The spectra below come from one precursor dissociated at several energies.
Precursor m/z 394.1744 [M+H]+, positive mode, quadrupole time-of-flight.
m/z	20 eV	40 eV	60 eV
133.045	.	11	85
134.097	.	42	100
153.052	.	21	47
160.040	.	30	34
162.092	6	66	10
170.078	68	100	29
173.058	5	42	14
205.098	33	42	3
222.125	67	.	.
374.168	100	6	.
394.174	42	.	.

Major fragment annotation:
374.168 C20H22F2N3O2+, 222.125 C11H16N3O2+, 205.098 C11H13N2O2+, 173.058 C9H8F3+, 160.040 C9H6NO2+
Composition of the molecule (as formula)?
C20H22F3N3O2
Deduced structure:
c1(C(F)(F)F)ccc(C(C)NC(=O)NCc2ccc(C(=O)N(C)C)cc2)cc1
Give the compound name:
N,N-dimethyl-4-[({[(1R)-1-[4-(trifluoromethyl)phenyl]ethyl]carbamoyl}amino)methyl]benzamide
